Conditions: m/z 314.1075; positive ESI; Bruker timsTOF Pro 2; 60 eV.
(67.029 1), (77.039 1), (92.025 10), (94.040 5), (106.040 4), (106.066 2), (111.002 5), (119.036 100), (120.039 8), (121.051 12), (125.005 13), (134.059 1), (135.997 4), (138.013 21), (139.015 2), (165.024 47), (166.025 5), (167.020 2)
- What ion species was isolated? [M+H]+
- Assigned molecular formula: C15H15N5OS
- Elemental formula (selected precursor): C15H16N5OS+
- Major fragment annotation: 165.024 C6H5N4S+, 135.997 C5H2N3S+, 121.051 C5H5N4+, 119.036 C5H3N4+
- Best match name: N-(3-ethylphenyl)-2-(7H-purin-6-ylsulfanyl)acetamide
- Please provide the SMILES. CCc1cccc(NC(=O)CSc2ncnc3nc[nH]c23)c1
